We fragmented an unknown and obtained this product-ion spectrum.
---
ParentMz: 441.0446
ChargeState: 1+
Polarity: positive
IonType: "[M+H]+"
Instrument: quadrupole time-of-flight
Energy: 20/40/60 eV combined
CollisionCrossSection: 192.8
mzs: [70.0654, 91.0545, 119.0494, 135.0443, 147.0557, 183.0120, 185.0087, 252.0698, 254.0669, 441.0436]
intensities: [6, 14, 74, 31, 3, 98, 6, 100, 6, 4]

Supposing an [M+H]+ ion, M works out to 441.0446 - 1.0073 = 440.0373 Da.
Accurate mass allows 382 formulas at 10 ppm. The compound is C19H18Cl2N2O4S (+2.0 ppm, 11 rings plus double bonds).
Product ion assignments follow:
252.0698 C12H14NO3S+, loss of C7H5Cl2NO
183.0120 C8H7O3S+, loss of C11H12Cl2N2O
119.0494 C8H7O+, loss of C11H12Cl2N2O3S
91.0545 C7H7+, loss of C12H12Cl2N2O4S; benzyl/tropylium
70.0654 C4H8N+, loss of C15H11Cl2NO4S; pyrrolinium (proline/pyrrolidine immonium)
Pieces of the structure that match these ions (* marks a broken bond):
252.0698 *C1CCCN1S(=O)(=O)c1ccc2c(c1)CCO2
183.0120 *S(=O)(=O)c1ccc2c(c1)CCO2
119.0494 *c1ccc2c(c1)CCO2
70.0654 *C1CCCN1*
These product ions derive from O=C(Nc1cc(Cl)ccc1Cl)C1CCCN1S(=O)(=O)c1ccc2c(c1)CCO2, molecular formula C19H18Cl2N2O4S.
